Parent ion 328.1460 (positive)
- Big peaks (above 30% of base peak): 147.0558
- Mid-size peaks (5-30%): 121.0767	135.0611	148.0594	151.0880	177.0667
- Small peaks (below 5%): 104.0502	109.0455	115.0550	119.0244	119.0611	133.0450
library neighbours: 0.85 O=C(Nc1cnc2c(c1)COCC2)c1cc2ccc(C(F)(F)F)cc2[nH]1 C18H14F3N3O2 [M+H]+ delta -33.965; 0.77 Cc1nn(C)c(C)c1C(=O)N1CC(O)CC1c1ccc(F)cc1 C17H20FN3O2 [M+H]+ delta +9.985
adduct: [M+H]+
formula: C18H18FN3O2
precursor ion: C18H19FN3O2+
smiles: O=C(Nc1cnc2c(c1)COCC2)NC1CCc2cc(F)ccc21
instrument: Bruker timsTOF Pro 2
collision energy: 60 eV
ccs: 181.8
